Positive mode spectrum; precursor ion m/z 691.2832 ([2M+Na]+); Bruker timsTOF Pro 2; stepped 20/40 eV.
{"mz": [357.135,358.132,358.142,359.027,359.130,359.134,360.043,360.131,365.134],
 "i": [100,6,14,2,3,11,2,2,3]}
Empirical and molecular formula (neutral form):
C16H22N4O2S
In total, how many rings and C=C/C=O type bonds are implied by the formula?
8
